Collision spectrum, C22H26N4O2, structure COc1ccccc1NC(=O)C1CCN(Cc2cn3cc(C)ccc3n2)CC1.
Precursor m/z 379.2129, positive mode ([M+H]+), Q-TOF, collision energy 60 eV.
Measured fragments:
mz = [145.077, 119.061, 92.050]
I = [1.00, 0.48, 0.09]
Collision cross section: 195.9
